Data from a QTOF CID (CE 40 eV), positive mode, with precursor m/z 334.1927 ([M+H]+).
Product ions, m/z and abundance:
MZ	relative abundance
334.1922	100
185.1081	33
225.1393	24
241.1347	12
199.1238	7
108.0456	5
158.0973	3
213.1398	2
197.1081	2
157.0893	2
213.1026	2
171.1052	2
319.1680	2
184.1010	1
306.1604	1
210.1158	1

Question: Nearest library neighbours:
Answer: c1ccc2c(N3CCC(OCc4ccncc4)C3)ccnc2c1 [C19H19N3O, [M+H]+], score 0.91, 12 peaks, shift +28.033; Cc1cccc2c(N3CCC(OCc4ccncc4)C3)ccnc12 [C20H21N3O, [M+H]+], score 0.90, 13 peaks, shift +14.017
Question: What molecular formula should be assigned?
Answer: C21H23N3O
Question: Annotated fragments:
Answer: 241.1347 C15H17N2O+; 225.1393 C15H17N2+; 185.1081 C12H13N2+
Question: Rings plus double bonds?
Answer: 12
Question: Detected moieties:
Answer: benzene ring; pyridine; pyrrolidine
Question: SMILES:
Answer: CCc1cc(N2CCC(OCc3ccncc3)C2)c2ccccc2n1
